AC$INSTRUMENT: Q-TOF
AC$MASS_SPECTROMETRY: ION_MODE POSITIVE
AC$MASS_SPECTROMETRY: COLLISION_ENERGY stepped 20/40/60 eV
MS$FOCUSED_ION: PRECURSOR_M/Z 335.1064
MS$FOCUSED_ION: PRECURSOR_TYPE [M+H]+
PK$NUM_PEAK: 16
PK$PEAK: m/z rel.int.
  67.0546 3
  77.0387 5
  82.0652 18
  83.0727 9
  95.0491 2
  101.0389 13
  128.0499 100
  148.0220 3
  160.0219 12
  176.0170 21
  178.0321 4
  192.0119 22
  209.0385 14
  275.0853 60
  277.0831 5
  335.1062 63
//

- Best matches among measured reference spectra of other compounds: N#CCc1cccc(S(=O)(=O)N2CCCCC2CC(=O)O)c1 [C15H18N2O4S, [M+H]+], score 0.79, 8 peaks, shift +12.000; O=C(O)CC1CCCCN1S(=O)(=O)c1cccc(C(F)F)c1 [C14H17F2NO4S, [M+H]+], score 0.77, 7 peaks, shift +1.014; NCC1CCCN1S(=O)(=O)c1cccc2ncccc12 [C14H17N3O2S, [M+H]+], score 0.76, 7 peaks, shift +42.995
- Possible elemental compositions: C16H18N2O4S (+1.2 ppm), C17H14N6S (-2.8 ppm), C8H17ClF2N6O4 (+7.0 ppm); 86 CHNOPSFCl formulas within 10 ppm
- What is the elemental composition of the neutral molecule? C16H18N2O4S
- Fragment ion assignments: 275.0853 C14H15N2O2S+; 192.0119 C9H6NO2S+; 128.0499 C9H6N+
- Any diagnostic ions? 77.0387 = phenyl
- Substance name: methyl 1-(quinoline-8-sulfonamido)cyclopentane-1-carboxylate
- Molecular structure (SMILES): COC(=O)C1(NS(=O)(=O)c2cccc3cccnc23)CCCC1
